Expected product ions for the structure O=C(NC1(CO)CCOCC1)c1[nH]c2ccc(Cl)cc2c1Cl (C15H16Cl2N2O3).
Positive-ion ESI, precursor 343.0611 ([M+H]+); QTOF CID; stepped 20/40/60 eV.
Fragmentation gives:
97.065 234 C6H9O+
156.961 246
183.972 354 C8H4Cl2N+
211.967 896 C9H4Cl2NO+
228.994 999 C9H7Cl2N2O+
CCS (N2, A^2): 176.7
